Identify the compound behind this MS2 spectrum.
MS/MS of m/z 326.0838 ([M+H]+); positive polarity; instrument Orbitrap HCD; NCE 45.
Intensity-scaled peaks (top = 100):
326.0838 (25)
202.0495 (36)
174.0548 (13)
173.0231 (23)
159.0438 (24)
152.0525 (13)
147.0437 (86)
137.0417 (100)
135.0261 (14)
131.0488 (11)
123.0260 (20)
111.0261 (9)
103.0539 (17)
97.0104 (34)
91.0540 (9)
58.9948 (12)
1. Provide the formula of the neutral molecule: C18H15NO3S
2. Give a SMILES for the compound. O=C(c1cc(=O)c2ccccc2o1)N1CCC(c2cccs2)C1
